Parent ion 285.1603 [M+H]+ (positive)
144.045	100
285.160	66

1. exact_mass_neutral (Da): 284.1525
2. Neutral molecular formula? C17H20N2O2
3. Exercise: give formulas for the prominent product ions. 144.045 C9H6NO+
4. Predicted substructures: amide, benzene ring, indole, morpholine
5. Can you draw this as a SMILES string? c12cc[nH]c1cc(C(=O)N1CCOC3CCCCC31)cc2
6. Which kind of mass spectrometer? Bruker timsTOF Pro 2
7. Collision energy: 20 eV
8. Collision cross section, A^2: 167.4
